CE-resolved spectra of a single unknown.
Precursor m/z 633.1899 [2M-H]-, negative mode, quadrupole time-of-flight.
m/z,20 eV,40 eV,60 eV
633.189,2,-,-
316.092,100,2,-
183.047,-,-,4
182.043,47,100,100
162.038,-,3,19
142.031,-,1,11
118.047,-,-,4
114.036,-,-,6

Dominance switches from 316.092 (C13H13F3N3O3-) to 182.043 (C6H7F3NO2-) across the collision energy range.
{"formula": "C13H14F3N3O3", "smiles": "Cc1cnccc1NC(=O)N1CC(C(=O)O)C(C(F)(F)F)C1"}
